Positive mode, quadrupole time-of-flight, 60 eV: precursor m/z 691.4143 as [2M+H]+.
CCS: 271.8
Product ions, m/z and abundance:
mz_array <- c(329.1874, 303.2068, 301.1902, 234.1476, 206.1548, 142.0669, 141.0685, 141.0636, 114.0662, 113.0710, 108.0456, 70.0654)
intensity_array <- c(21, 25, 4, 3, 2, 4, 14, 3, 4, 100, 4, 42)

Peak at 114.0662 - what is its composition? C4H8N3O+. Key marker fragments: 70.0654 = pyrrolinium (proline/pyrrolidine immonium). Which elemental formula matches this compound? C19H27N3O3. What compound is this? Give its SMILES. NC(=O)N1CCCC1C(=O)Nc1ccc(OCC2CCCCC2)cc1.
